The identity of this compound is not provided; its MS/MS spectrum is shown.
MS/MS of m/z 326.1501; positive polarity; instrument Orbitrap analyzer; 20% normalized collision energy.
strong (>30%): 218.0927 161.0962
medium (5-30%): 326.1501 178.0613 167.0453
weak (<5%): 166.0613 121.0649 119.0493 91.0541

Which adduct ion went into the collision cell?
[M+H]+
m/z 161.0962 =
C11H13O+
Loss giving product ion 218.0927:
C7H8O
What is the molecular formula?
C18H19N3O3
Which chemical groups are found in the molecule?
amide; methoxy; benzene ring; pyridine; pyrrolidine
Predicted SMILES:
c1cc(C(N)=O)cnc1C(=O)N1CCC(c2ccc(OC)cc2)C1
